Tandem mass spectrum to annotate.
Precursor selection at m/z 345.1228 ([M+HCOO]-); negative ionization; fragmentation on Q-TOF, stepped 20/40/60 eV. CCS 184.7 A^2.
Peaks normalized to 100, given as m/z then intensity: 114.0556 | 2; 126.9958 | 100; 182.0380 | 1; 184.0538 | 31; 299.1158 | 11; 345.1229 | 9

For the [M+HCOO]- case the neutral comes to 345.1228 - 44.9982 = 300.1246 Da.
Formula: C14H21ClN2O3, +1.8 ppm, RDBE 5 (one of 37 candidates at 10 ppm).
Fragments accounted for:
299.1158 C14H20ClN2O3-, loss of formic acid from the adduct (CH2O2)
184.0538 C9H11ClNO-, loss of C6H11NO4
126.9958 C6H4ClO-, loss of C9H18N2O4
Cleavage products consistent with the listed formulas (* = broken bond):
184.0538 *NCC(C)Oc1cccc(Cl)c1
126.9958 *Oc1cccc(Cl)c1
Answer: 1-[2-(3-chlorophenoxy)propyl]-3-(2-hydroxy-2-methylpropyl)urea; C14H21ClN2O3; CC(CNC(=O)NCC(C)(C)O)Oc1cccc(Cl)c1
